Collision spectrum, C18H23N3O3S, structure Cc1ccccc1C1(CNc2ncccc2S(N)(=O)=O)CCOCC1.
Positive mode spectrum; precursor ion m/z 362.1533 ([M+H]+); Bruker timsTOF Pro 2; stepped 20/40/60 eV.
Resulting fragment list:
362.1533  100 [C18H24N3O3S+]
174.0342  54
171.1178  45 [C13H15+]
159.1179  12 [C12H15+]
157.0075  12 [C5H5N2O2S+]
156.0943  14 [C12H12+]
145.1021  25 [C11H13+]
143.0865  93 [C11H11+]
142.0784  10 [C11H10+]
141.0708  10 [C11H9+]
131.0861  8 [C10H11+]
130.0781  9 [C10H10+]
129.0705  18 [C10H9+]
128.0630  36 [C10H8+]
127.0553  7 [C10H7+]
117.0706  6 [C9H9+]
115.0551  6 [C9H7+]
105.0706  82 [C8H9+]
93.0453  14 [C5H5N2+]
79.0549  5 [C6H7+]
Collision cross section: 180.0
